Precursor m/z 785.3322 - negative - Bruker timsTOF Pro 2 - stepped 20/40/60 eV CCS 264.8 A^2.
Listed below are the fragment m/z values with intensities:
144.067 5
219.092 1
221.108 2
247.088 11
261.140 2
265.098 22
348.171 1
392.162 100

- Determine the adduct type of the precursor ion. [2M-H]-
- what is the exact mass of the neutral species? 393.1689
- What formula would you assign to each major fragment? 392.162 C22H22N3O4-; 247.088 C16H11N2O-; 144.067 C6H10NO3-
- What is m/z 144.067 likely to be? C6H10NO3-
- Molecular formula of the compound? C22H23N3O4
- Structure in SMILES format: c1ccc2c(c1)nc(CCC(=O)N1CCOC(CC(=O)O)C1)n2-c1ccccc1
- Structure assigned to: 2-{4-[3-(1-phenyl-1H-1,3-benzodiazol-2-yl)propanoyl]morpholin-2-yl}acetic acid
